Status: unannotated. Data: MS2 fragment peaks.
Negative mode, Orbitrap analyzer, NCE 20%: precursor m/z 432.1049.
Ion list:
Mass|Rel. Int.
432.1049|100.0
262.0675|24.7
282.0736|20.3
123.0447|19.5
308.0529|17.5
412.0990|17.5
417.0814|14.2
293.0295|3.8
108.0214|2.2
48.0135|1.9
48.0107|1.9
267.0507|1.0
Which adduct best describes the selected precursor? [M-H]-. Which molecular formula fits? C22H18F3NO5. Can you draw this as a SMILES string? COc1cccc(Oc2ccc(C(F)(F)F)cc2NC(=O)c2ccc(O)c(OC)c2)c1.
